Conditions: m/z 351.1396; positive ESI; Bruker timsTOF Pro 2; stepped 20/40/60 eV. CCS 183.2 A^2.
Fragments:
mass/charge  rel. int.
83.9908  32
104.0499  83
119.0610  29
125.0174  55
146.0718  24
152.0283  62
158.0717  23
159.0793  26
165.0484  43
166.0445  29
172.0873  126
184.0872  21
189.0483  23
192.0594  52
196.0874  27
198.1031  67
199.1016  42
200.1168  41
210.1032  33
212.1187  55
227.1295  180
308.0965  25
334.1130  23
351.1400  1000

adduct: [M+H]+
formula: C18H18N6S
smiles: Cc1nsc(N2CCCC(c3n[nH]c(-c4ccccc4)n3)C2)c1C#N
name: 3-methyl-5-[3-(5-phenyl-1H-1,2,4-triazol-3-yl)piperidin-1-yl]-1,2-thiazole-4-carbonitrile
